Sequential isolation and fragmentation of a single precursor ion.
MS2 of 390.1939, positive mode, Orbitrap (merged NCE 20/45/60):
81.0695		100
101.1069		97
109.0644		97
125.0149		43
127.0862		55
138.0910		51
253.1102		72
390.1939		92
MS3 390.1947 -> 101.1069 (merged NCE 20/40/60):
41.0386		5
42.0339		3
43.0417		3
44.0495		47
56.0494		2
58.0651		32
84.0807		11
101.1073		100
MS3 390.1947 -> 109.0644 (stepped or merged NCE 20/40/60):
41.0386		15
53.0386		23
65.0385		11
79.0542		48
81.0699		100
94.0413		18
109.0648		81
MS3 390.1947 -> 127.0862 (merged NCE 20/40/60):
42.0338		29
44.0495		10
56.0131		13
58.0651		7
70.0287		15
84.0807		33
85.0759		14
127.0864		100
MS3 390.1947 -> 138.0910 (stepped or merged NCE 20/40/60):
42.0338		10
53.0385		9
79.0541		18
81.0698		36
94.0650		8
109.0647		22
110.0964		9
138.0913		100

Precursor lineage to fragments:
C21H29ClN3O2+ -(C16H16ClNO2)-> C5H13N2+
C21H29ClN3O2+ -(C14H20ClN3O)-> C7H9O+
C21H29ClN3O2+ -(C15H18ClNO)-> C6H11N2O+
C21H29ClN3O2+ -(C13H17ClN2O)-> C8H12NO+
Question: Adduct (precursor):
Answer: [M+H]+
Question: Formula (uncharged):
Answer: C21H28ClN3O2
Question: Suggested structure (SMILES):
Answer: CC1CN(C(=O)C2CC23CCNCC3)CCN1C(=O)Cc1cccc(Cl)c1
Question: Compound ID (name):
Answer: 1-(4-{6-azaspiro[2.5]octane-1-carbonyl}-2-methylpiperazin-1-yl)-2-(3-chlorophenyl)ethan-1-one
